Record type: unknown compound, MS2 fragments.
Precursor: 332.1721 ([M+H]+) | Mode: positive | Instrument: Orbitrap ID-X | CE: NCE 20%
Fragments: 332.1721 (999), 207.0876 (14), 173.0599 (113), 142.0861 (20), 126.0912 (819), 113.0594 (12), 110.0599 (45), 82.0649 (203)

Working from [M+H]+: M = 332.1721 - 1.0073 = 331.1648 Da.
Q: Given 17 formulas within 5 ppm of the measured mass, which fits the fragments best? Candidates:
C16H21N5O3 +1.2 ppm, 100%
C11H24F3N5OS -1.6 ppm, 94%
C16H29NO2S2 +2.6 ppm, 91%
C11H22ClN9O +3.7 ppm, 97%
C10H22N9O2P +4.3 ppm, 100%
Rather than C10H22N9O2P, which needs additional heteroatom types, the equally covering C16H21N5O3 is selected (+1.2 ppm, RDBE 9).
Main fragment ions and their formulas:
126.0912 C7H12NO+, loss of C9H10N4O2
110.0599 C6H8NO+, loss of C10H14N4O2
82.0649 C5H8N+, loss of C11H14N4O3
The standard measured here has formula C16H21N5O3 and structure c1(=O)n(C)c(=O)c2cc(NC(=O)CCC3CCNC3)cnc2n1C.
